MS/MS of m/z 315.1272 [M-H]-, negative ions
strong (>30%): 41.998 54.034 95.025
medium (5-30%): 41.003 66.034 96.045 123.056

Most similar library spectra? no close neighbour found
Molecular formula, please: C13H18F2N4O3
Formula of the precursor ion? C13H17F2N4O3-
Identify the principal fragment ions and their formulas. 96.045 C5H6NO-, 95.025 C4H3N2O-, 66.034 C4H4N-, 54.034 C3H4N-, 41.998 CNO-
Which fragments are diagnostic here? 41.998 = cyanate
Structure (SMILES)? CC(NC(=O)c1cn(CC(=O)O)nn1)C1CCC(F)(F)CC1
Instrument: Orbitrap ID-X
CE: 60% (normalized)
